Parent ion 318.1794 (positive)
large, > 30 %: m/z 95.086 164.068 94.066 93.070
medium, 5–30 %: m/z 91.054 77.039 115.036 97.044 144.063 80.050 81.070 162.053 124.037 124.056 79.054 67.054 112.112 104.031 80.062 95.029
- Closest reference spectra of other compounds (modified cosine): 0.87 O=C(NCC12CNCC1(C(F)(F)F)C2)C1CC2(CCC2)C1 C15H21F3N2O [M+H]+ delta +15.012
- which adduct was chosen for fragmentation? [M+H]+
- Formulas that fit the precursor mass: C15H22F3N3O (+2.0 ppm), C13H27N5S2 (+4.2 ppm), C8H19F4N9 (+6.8 ppm); 23 CHNOPSFCl formulas within 10 ppm
- Formula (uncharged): C15H22F3N3O
- Which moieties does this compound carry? secondary amine; urea; piperidine; pyrrolidine; trifluoromethyl
- Connectivity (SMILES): O=C(NCC12CNCC1(C(F)(F)F)C2)N1CC2(CCCC2)C1
- Which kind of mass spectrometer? Bruker timsTOF Pro 2
- Collision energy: 60 eV
- Collision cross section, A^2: 171.7
